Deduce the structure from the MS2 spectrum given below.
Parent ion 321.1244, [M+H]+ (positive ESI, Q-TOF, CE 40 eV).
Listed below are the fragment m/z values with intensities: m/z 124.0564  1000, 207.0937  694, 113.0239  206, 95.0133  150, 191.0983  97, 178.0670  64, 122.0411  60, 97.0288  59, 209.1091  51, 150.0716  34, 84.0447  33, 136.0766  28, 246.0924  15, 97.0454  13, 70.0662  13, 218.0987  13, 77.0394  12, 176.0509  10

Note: [M+H]+ assumed; M = 321.1244 - 1.0073 = 320.1171 Da.
Q: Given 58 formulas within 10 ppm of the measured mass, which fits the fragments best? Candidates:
C16H17FN2O4 -0.3 ppm, 100%
C9H17FN8O2S -2.5 ppm, 100%
C9H14F2N8O3 +4.5 ppm, 100%
C16H17FN2O4 and C9H14F2N8O3 tie on the fragments. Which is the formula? C16H17FN2O4 (-0.3 ppm, RDBE 9).
Fragment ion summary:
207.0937 C11H12FN2O+, loss of C5H6O3
191.0983 C11H12FN2+, loss of C5H6O4
178.0670 C10H9FNO+, loss of C6H9NO3
124.0564 C7H7FN+, loss of C9H11NO4
122.0411 C7H5FN+, loss of C9H13NO4
Which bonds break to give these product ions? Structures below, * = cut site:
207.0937 *N(C)C1CCN(c2ccccc2F)C1=O
178.0670 *C1CCN(c2ccccc2F)C1=O
124.0564 *CN(*)c1ccccc1F
122.0411 *CN(*)c1ccccc1F
Solution: 1-{[1-(2-fluorophenyl)-2-oxopyrrolidin-3-yl](methyl)carbamoyl}cyclopropane-1-carboxylic acid (C16H17FN2O4), SMILES C(=O)(O)C1(C(=O)N(C)C2CCN(c3ccccc3F)C2=O)CC1.
